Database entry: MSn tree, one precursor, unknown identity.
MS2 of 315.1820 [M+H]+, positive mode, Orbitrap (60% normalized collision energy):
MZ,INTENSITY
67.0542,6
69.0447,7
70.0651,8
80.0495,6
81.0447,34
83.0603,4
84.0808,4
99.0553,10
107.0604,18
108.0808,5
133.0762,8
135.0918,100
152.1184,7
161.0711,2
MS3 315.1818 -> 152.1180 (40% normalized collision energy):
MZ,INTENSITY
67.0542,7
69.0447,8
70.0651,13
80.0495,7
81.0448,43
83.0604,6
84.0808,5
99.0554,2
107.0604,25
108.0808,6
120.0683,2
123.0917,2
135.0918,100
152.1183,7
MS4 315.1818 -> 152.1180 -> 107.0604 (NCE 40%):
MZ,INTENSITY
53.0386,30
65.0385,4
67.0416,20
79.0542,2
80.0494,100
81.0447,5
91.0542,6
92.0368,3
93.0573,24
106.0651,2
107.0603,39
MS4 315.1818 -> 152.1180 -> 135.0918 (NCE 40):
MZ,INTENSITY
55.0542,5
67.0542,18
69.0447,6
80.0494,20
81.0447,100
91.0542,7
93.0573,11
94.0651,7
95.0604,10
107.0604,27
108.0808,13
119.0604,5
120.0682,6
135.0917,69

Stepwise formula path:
C17H23N4O2+ -(C9H9NO2)-> C8H14N3+ -(C2H7N)-> C6H7N2+
C17H23N4O2+ -(C9H9NO2)-> C8H14N3+ -(H3N)-> C8H11N2+
FORMULA	C17H22N4O2
SMILES	COCc1cccc(NC(=O)N2CCCCC2c2ccn[nH]2)c1
